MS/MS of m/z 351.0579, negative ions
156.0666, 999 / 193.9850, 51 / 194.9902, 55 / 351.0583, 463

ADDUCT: [M-H]-
FORMULA: C16H17ClN2O3S
FRAGMENTS: 193.9850 C9H5ClNS-, 156.0666 C7H10NO3-
GROUPS: amide, alcohol, benzene ring, thiazole, aryl chloride
SMILES: CC1OCCC1(O)CNC(=O)c1cnc(-c2ccccc2Cl)s1
INSTRUMENT: Bruker timsTOF Pro 2
COLLISION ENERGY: 20 eV
CCS: 195.3
